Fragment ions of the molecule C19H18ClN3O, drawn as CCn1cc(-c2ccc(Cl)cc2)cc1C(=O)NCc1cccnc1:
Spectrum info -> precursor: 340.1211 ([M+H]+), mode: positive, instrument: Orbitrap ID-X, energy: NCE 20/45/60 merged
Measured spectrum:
strong (>30%): 340.1205 [C19H19ClN3O+] 232.0524 [C13H11ClNO+] 206.0731 [C12H13ClN+]
medium (5-30%): 135.0550 [C7H7N2O+] 204.0573 [C12H11ClN+] 169.0885 [C12H11N+] 178.0417 [C10H9ClN+] 92.0493 [C6H6N+] 177.0338 [C13H5O+] 171.1041 [C12H13N+]
weak (<5%): 205.0653 143.0727 93.0571 [C6H7N+] 204.0211 [C11H7ClNO+] 106.0650 [C7H8N+] 168.0807 [C12H10N+] 176.0260 [C10H7ClN+] 197.0835 190.0417 [C11H9ClN+]
